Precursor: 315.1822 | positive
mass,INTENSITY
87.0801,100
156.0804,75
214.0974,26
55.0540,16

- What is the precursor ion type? [M+H]+
- Candidate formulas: C10H22N10S (-0.1 ppm), C14H23FN4O3 (-1.6 ppm), C17H22N4O2 (+2.1 ppm); 14 CHNOPSFCl formulas within 5 ppm
- Formula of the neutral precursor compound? C17H22N4O2
- Deduced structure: COCC(C)(C)C(=O)N1CCc2c(nnn2-c2ccccc2)C1
- MS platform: Orbitrap ID-X
- Which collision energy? 30% (normalized)
